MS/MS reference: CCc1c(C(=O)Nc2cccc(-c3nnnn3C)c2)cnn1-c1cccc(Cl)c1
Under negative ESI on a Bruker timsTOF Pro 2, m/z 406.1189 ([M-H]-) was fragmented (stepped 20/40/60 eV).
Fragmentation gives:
78.035 (6) / 126.012 (39) / 131.049 (8) / 150.012 (5) / 205.054 (52) / 349.086 (6) / 378.113 (3) / 406.119 (100)
Collision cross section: 203.8
